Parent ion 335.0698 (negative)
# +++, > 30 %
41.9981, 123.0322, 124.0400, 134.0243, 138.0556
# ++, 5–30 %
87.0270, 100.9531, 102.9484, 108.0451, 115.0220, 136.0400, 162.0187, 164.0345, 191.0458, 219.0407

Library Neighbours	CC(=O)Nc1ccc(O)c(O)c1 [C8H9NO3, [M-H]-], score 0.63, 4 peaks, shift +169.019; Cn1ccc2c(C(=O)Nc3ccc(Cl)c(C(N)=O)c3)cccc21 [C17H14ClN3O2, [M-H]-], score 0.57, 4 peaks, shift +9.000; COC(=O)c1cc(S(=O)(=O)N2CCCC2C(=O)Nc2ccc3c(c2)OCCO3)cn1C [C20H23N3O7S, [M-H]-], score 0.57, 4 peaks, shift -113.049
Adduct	[M-H]-
Neutral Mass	336.0780
Candidate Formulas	C12H14F2N2O7 (+0.5 ppm), C10H23Cl2N2O4P (-0.5 ppm), C15H16N2O5S (-2.7 ppm); 51 CHNOPSFCl formulas within 5 ppm
Formula	C15H16N2O5S
Smiles	CC1SC(C)C(=O)N(CC(=O)Nc2ccc3c(c2)OCO3)C1=O
Instrument	Orbitrap ID-X
Collision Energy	NCE 60
